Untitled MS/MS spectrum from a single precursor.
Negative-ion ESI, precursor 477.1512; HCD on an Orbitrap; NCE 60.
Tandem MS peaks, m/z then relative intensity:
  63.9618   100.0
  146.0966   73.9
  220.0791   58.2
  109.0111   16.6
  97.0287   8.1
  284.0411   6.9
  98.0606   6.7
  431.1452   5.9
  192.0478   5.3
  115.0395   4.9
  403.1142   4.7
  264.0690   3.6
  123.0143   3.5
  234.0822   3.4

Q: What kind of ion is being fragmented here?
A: [M+HCOO]-
Q: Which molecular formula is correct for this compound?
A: C22H28N2O3S2
Q: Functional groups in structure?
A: amide; sulfonamide; benzene ring; thiophene
Q: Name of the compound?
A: 5-CYCLOBUTANECARBONYL-N-[1-(4-ETHYLPHENYL)ETHYL]-4H,5H,6H,7H-THIENO[3,2-C]PYRIDINE-2-SULFONAMIDE
Q: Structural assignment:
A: CCc1ccc(C(C)NS(=O)(=O)c2cc3c(s2)CCN(C(=O)C2CCC2)C3)cc1
